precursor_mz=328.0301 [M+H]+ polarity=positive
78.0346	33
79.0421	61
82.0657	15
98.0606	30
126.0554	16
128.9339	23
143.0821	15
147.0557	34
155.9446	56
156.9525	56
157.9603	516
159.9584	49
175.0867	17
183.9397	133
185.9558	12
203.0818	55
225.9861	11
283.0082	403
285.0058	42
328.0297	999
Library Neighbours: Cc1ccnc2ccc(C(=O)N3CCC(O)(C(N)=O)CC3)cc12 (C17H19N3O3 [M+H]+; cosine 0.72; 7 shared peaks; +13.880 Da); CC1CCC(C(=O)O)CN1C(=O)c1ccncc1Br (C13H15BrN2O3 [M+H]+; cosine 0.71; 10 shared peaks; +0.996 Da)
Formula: C12H14BrN3O3
Fragments: 283.0082 C11H12BrN2O2+; 183.9397 C6H3BrNO+; 157.9603 C5H5BrN+
Neutral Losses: CH3NO (formamide (or NH3 + CO)) to 283.0082
Smiles: NC(=O)C1(O)CCCN(C(=O)c2ccncc2Br)C1
Instrument: Bruker timsTOF Pro 2
Collision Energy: 20/40/60 eV combined
Ccs: 165.0
